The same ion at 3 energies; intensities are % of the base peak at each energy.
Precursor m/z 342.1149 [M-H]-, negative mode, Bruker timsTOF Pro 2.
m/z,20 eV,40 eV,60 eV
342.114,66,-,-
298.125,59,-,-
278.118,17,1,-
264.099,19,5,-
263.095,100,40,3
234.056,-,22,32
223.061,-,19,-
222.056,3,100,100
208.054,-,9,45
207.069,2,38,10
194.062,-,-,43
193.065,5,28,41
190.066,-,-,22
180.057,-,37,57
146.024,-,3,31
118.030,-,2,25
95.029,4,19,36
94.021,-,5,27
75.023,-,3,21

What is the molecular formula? C19H18FNO4. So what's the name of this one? 4-{cyclopropyl[(2-methoxyphenyl)methyl]carbamoyl}-3-fluorobenzoic acid. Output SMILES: c1(C(=O)O)ccc(C(=O)N(Cc2ccccc2OC)C2CC2)c(F)c1.
